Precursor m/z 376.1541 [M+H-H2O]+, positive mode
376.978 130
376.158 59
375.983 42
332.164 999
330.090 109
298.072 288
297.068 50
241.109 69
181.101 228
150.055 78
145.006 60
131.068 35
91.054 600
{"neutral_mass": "393.1576", "formula": "C23H23NO5", "neutral_losses": "CO2 (carbon dioxide) to 332.164", "diagnostic_ions": "91.054 = benzyl/tropylium", "class": "Amino acids, peptides, and analogues", "smiles": "NC(C(=O)O)C(O)c1ccc(OCc2ccccc2)c(OCc2ccccc2)c1", "instrument": "Orbitrap ID-X", "collision_energy": "NCE 20%"}
